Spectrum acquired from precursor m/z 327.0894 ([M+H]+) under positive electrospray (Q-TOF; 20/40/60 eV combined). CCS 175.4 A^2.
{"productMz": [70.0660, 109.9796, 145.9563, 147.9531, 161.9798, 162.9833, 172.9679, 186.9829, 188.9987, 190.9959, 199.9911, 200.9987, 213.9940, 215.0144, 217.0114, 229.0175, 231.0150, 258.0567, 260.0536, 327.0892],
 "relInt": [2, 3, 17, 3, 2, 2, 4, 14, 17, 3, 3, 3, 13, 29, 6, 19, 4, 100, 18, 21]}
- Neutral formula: C13H16Cl2N6
- Inferred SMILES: Clc1cnc(N2CCN(CCn3cncn3)CC2)c(Cl)c1
